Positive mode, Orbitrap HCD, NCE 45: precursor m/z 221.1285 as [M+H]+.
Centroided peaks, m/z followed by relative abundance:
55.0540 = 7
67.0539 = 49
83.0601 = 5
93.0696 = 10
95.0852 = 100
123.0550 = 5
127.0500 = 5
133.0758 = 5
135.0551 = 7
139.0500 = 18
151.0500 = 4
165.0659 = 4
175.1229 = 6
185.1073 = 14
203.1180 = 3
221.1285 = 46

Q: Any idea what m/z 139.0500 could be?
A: C6H7N2O2+
Q: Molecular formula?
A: C12H16N2O2
Q: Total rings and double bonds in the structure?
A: 6
Q: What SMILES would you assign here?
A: Cn1cc(C(=O)O)c(C2CC3CCC2C3)n1
